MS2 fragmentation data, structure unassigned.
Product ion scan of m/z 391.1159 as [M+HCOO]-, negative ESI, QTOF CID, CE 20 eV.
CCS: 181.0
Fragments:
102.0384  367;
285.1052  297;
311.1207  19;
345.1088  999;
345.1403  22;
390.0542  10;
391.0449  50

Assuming [M+HCOO]-, subtracting the adduct gives 391.1159 - 44.9982 = 346.1177 Da for the neutral.
Elemental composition C15H20F2N2O3S (+4.1 ppm, RDBE 6), picked from 85 formulas within 10 ppm.
Assigned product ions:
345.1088 C15H19F2N2O3S-, loss of formic acid from the adduct (CH2O2)
285.1052 C13H15F2N2O3-, loss of C3H6O2S
102.0384 C4H8NS-, loss of C12H13F2NO5
The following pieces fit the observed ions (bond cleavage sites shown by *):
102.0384 *N1CCSCC1
Structure: N(CCc1ccc(OC)c(OC(F)F)c1)C(=O)N1CCSCC1 (C15H20F2N2O3S).
